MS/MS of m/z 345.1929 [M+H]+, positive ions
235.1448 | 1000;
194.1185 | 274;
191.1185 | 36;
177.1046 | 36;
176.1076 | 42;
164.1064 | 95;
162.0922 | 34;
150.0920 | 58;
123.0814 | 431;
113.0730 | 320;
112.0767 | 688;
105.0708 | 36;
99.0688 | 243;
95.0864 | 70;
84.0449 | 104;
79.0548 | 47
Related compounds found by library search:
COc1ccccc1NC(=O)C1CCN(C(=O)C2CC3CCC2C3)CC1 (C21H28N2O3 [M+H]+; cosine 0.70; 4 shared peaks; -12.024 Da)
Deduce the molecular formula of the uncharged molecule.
C18H24N4O3
Main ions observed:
235.1448 C13H19N2O2+, 194.1185 C11H16NO2+, 176.1076 C11H14NO+, 164.1064 C10H14NO+, 150.0920 C9H12NO+, 113.0730 C5H9N2O+, 112.0767 C6H10NO+, 84.0449 C4H6NO+
Can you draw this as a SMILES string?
CC1OCCN(Cc2noc3c2CCCC3)C1c1nc(C2CC2)no1
MS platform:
Bruker timsTOF Pro 2
Energy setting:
20/40/60 eV combined
CCS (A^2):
181.8
